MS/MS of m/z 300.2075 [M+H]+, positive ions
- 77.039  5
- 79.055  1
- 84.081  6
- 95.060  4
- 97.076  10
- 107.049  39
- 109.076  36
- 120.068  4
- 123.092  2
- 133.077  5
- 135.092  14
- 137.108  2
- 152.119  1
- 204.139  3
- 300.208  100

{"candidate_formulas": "C18H25N3O (+1.5 ppm), C15H26FN3O2 (-2.3 ppm), C13H25F4N3 (+5.9 ppm), C12H27F2N3O3 (-6.1 ppm), C11H22FN9 (+6.7 ppm); 11 CHNOPSFCl formulas within 10 ppm", "formula": "C18H25N3O", "precursor_ion": "C18H26N3O+", "fragments": "135.092 C8H11N2+; 133.077 C8H9N2+; 120.068 C7H8N2+; 109.076 C6H9N2+; 107.049 C7H7O+; 97.076 C5H9N2+; 84.081 C5H10N+; 77.039 C6H5+", "smiles": "Cc1cn2c(n1)CCC(NC(C)CCc1ccc(O)cc1)C2", "instrument": "Bruker timsTOF Pro 2", "collision_energy": "stepped 20/40/60 eV", "ccs": "166.6"}
